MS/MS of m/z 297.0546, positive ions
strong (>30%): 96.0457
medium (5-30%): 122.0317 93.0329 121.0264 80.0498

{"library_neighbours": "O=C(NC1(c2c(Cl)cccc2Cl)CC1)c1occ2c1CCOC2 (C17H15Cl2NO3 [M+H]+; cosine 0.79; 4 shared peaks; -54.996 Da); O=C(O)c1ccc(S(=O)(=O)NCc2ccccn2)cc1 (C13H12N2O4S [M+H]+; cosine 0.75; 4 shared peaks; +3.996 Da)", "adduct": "[M+H]+", "neutral_mass": "296.0467", "candidate_formulas": "C10H6F2N6O3 (+1.3 ppm), C12H12N2O5S (+2.1 ppm), C15H9ClN4O (+2.8 ppm), C9H11ClF2N4O3 (-4.9 ppm), C7H13ClN6O3S (+5.0 ppm); 67 CHNOPSFCl formulas within 10 ppm", "formula": "C12H12N2O5S", "precursor_ion": "C12H13N2O5S+", "fragments": "121.0264 C7H5O2+, 96.0457 C5H6NO+, 93.0329 C6H5O+, 80.0498 C5H6N+", "groups": "carboxylic acid, sulfonamide, benzene ring", "smiles": "c1(S(=O)(=O)NC(C)c2ccon2)ccc(C(=O)O)cc1", "instrument": "Bruker timsTOF Pro 2", "collision_energy": "40 eV", "ccs": "164.8"}
